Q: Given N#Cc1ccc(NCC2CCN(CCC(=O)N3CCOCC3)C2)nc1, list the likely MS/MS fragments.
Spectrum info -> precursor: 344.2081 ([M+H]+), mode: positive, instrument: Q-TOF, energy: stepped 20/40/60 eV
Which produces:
- Tall (30-100%): 96.081 [C6H10N+] / 172.087 [C10H10N3+] / 215.129 [C12H15N4+] / 344.208 [C18H26N5O2+]
- Medium (5-30%): 103.029 [C6H3N2+] / 130.040 [C7H4N3+] / 132.056 [C7H6N3+] / 144.056 [C8H6N3+] / 157.064 / 184.087 [C11H10N3+]
- Short (0-5%): 81.057 [C5H7N+] / 84.081 [C5H10N+] / 120.056 [C6H6N3+] / 143.061 [C9H7N2+] / 155.061 [C10H7N2+] / 156.057 [C9H6N3+] / 170.071 [C10H8N3+]
CCS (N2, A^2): 181.8
